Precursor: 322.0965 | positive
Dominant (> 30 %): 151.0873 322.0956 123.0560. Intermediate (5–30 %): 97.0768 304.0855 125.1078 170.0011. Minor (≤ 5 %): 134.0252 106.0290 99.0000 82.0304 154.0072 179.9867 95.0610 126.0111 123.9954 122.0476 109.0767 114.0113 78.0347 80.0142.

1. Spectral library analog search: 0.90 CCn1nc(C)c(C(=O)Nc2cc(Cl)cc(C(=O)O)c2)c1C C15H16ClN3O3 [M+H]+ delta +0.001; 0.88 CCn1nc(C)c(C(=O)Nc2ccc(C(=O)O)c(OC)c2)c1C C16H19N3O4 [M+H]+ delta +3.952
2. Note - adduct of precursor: [M+H]+
3. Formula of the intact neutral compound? C15H16ClN3O3
4. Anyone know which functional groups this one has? carboxylic acid; amide; benzene ring; pyrazole; aryl chloride
5. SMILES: CCn1nc(C)c(C(=O)Nc2ccc(Cl)c(C(=O)O)c2)c1C
6. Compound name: 2-chloro-5-(1-ethyl-3,5-dimethyl-1H-pyrazole-4-amido)benzoic acid
7. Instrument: Bruker timsTOF Pro 2
8. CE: stepped 20/40/60 eV
